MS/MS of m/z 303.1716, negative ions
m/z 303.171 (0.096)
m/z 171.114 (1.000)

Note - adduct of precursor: [M-H]-. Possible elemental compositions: C17H24N2O3 (+0.6 ppm), C15H26F2N2S (+1.3 ppm), C17H24F4 (-8.3 ppm); 15 CHNOPSFCl formulas within 10 ppm. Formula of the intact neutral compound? C17H24N2O3. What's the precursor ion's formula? C17H23N2O3-. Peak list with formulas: 171.114 C8H15N2O2-. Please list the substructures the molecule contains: carboxylic acid, amide, tertiary amine, benzene ring, piperazine. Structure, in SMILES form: CCC(C(=O)O)N1CCN(C(=O)Cc2ccc(C)cc2)CC1. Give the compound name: 2-{4-[2-(4-methylphenyl)acetyl]piperazin-1-yl}butanoic acid. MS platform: Bruker timsTOF Pro 2. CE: stepped 20/40/60 eV. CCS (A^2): 186.3.
